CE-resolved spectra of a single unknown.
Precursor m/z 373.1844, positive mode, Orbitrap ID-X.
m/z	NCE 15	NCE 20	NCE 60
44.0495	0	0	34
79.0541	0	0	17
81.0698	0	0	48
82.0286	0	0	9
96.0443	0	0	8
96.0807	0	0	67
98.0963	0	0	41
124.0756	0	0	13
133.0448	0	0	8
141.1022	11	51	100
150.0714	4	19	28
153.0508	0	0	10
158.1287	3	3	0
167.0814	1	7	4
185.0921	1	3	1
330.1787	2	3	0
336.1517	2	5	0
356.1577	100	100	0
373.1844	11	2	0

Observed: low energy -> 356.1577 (C17H21F3N3O2+) base peak; high energy -> 141.1022 (C7H13N2O+) base peak.
Q: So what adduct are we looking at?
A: [M+H]+
Q: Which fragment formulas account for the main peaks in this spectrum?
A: 356.1577 C17H21F3N3O2+; 150.0714 C9H9FN+; 141.1022 C7H13N2O+; 124.0756 C7H10NO+; 98.0963 C6H12N+; 96.0807 C6H10N+; 81.0698 C6H9+; 79.0541 C6H7+
Q: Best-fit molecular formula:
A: C17H23F3N4O2
Q: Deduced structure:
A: c1ccc(C(F)(F)F)c(CCNC(=O)N2CCCC(CNC(N)=O)C2)c1
